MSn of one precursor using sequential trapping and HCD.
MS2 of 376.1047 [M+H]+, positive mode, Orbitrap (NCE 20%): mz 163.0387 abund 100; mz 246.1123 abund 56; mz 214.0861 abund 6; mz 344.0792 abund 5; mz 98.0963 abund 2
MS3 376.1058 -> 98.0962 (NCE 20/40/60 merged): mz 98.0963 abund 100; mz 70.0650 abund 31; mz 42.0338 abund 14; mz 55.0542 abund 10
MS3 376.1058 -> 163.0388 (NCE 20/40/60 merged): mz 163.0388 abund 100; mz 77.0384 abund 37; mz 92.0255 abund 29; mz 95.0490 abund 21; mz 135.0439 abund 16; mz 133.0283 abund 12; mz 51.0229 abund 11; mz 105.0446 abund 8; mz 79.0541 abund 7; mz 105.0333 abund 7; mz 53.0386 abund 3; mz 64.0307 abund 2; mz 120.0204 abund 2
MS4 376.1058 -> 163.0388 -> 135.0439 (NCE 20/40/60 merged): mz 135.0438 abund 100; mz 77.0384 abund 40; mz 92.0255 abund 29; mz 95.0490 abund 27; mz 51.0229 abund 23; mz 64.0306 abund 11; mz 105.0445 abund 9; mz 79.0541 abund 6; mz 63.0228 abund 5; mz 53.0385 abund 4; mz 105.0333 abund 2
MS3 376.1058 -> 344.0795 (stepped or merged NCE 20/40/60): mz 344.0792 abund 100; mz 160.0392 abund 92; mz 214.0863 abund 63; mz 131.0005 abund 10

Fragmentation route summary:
C18H19ClN3O4+ -(C9H12ClN3O)-> C9H7O3+ -(CO)-> C8H7O2+
C18H19ClN3O4+ -(CH4O)-> C17H15ClN3O3+
formula	C18H18ClN3O4
smiles	COC(=O)c1ccccc1C(=O)N1CCCC(Oc2ncc(Cl)cn2)C1
